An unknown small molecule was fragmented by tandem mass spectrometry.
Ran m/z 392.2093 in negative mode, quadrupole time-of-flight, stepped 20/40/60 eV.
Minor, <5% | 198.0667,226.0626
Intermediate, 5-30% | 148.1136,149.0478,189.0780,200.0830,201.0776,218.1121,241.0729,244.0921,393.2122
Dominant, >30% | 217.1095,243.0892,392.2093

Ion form [M-H]-; neutral M computed as 392.2093 + 1.0073 = 393.2166.
Of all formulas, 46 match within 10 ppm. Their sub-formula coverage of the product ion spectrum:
C22H27N5O2 +0.3 ppm, 89%
C20H32N3O3P -3.9 ppm, 88%
C20H26F3N5 +6.5 ppm, 89%
No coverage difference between C22H27N5O2 and C20H26F3N5 was observed; formula = C22H27N5O2 (+0.3 ppm, RDBE 12).
Fragment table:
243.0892 C12H11N4O2-, loss of C10H15N
241.0729 C12H9N4O2-, loss of C10H17N
217.1095 C11H13N4O-, loss of C11H13NO
201.0776 C10H9N4O-, loss of C12H17NO
200.0830 C11H10N3O-, loss of C11H16N2O
189.0780 C9H9N4O-, loss of C13H17NO
148.1136 C10H14N-, loss of C12H12N4O2
Bond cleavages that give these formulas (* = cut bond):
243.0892 *C(=O)CCc1c(C)nc2c(C(N)=O)cnn2c1C
241.0729 *NC(=O)CCc1c(C)nc2c(C(*)=O)cnn2c1C
217.1095 *CCc1c(C)nc2c(C(N)=O)cnn2c1C
201.0776 *Cc1c(C)nc2c(C(N)=O)cnn2c1C
Annotation: CCc1cccc(CC)c1NC(=O)CCc1c(C)nc2c(C(N)=O)cnn2c1C, C22H27N5O2
